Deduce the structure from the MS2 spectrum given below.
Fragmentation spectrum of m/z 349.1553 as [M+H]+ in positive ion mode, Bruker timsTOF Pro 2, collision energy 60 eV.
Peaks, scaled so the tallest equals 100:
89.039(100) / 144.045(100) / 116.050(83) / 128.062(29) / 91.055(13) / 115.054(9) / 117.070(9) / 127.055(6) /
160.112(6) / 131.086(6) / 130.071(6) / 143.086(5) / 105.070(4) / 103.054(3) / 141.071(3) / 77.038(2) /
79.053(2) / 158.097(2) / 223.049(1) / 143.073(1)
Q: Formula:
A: C21H20N2O3
Q: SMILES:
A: O=C(c1cc2ccccc2[nH]1)N1CCC(C(=O)O)(c2ccccc2)CC1
Q: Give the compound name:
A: 1-(1H-indole-2-carbonyl)-4-phenylpiperidine-4-carboxylic acid
